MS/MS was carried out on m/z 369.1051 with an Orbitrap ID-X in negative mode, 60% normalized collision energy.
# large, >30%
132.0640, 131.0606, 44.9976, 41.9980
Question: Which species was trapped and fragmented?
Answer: [M+Cl]-
Question: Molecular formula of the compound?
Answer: C17H22N2O3S
Question: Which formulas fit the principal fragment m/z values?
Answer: 41.9980 CNO-
Question: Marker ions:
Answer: 41.9980 = cyanate
Question: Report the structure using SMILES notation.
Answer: CCCCOc1ccc(NC(=O)NCC(O)c2cccs2)cc1
